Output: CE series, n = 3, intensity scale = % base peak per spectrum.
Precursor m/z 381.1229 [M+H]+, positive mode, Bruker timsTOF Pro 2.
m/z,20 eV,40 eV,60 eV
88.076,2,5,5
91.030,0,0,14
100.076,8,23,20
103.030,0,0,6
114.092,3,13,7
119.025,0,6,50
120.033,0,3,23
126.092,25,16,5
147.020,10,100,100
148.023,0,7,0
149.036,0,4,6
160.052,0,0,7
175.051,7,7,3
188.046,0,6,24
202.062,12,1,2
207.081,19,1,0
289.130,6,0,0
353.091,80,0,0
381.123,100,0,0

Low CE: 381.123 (C16H21N4O5S+) most intense. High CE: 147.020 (C7H3N2O2+) most intense.
{"fragments": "353.091 C14H17N4O5S+, 202.062 C10H8N3O2+, 188.046 C9H6N3O2+, 147.020 C7H3N2O2+, 120.033 C6H4N2O+, 119.025 C6H3N2O+, 91.030 C5H3N2+", "formula": "C16H20N4O5S", "smiles": "CCc1noc2ncc(C(=O)N3CC(S(=O)(=O)N4CCOCC4)C3)cc12", "name": "4-[(1-{3-ethyl-[1,2]oxazolo[5,4-b]pyridine-5-carbonyl}azetidin-3-yl)sulfonyl]morpholine"}
